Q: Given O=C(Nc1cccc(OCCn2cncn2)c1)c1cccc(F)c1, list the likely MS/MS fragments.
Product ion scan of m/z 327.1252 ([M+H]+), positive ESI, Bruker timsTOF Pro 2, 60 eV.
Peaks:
95.0298 / 100 = C6H4F+, 123.0246 / 47 = C7H4FO+, 75.0236 / 9, 74.0158 / 5, 185.0644 / 2 = C12H8FN+
